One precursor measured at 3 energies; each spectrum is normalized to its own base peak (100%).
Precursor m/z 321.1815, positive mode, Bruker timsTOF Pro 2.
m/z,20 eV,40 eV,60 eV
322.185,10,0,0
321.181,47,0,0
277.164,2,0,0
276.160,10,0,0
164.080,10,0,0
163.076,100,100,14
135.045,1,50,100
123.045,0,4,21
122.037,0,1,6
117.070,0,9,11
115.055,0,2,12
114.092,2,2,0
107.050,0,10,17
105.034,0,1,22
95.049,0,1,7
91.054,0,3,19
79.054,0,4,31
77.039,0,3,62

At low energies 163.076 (C10H11O2+) dominates the spectrum; 135.045 (C8H7O2+) does so at high energies.
Determine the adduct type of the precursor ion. [M+H]+
Major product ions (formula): 276.160 C16H22NO3+; 163.076 C10H11O2+; 135.045 C8H7O2+; 123.045 C7H7O2+; 117.070 C9H9+; 115.055 C9H7+; 107.050 C7H7O+; 105.034 C7H5O+
Which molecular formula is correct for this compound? C17H24N2O4
Compound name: 1-[(3,4-dihydro-2H-1,5-benzodioxepin-6-yl)methyl]-2-(methoxymethyl)pyrrolidine-2-carboxamide
Structure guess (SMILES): c1ccc(CN2CCCC2(COC)C(N)=O)c2c1OCCCO2
